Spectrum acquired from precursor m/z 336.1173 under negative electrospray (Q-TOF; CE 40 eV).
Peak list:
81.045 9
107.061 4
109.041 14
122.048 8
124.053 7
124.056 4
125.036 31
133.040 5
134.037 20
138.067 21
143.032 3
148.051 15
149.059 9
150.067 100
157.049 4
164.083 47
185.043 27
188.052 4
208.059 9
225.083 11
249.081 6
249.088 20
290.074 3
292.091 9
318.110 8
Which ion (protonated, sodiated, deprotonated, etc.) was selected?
[M-H]-
Give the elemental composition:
C16H17F2N3O3
Which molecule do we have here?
6-{2-[4-(difluoromethoxy)phenyl]morpholin-4-yl}-2-methylpyrimidin-4-ol
Connectivity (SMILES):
Cc1nc(O)cc(N2CCOC(c3ccc(OC(F)F)cc3)C2)n1
